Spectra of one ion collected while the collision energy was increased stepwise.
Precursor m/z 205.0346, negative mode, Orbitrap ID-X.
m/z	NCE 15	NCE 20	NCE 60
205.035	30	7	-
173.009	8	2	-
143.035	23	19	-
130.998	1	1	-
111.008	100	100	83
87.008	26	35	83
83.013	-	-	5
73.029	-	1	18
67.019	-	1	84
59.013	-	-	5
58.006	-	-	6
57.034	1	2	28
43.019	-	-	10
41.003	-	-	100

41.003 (C2HO-) becomes the base peak at high energy, while 111.008 (C5H3O3-) holds that role at low energy.
ADDUCT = [M-H]-
FRAGMENTS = 143.035 C6H7O4-; 111.008 C5H3O3-; 87.008 C3H3O3-; 73.029 C3H5O2-; 67.019 C4H3O-; 57.034 C3H5O-; 41.003 C2HO-
FORMULA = C7H10O7
CLASS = Tricarboxylic acids and derivatives
SMILES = COC(=O)C(O)(CC(=O)O)CC(=O)O
NAME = 3-Hydroxy-3-(methoxycarbonyl)pentanedioic acid
REPORTED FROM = Citrus trifoliata
